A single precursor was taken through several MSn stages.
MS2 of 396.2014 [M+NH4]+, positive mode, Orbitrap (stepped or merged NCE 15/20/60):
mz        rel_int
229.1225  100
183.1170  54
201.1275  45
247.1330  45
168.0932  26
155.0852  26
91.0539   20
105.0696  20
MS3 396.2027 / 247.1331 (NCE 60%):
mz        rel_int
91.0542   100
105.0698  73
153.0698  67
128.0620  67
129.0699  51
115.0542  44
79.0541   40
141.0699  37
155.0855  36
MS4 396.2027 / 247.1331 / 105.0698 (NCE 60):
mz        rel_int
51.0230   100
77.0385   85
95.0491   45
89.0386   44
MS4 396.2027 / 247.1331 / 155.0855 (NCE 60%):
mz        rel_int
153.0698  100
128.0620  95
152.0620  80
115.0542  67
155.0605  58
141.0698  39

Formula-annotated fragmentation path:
C20H30NO7+, minus C5H11NO4 gives C15H19O3+, minus C3H8O3 gives C12H11+
Question: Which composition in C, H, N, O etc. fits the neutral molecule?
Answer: C20H26O7
Question: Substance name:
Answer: cnicin
Question: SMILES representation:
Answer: C=C(C(=O)OC1CC(C)=CCCC(CO)=CC2OC(=O)C(=C)C21)C(O)CO
Question: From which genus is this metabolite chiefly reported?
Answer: Centaurea
